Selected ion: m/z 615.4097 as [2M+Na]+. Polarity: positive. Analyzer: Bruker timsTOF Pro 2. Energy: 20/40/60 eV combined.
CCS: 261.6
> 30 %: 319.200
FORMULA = C16H28N2O3
FRAGMENTS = 319.200 C16H28N2NaO3+
RDBE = 4
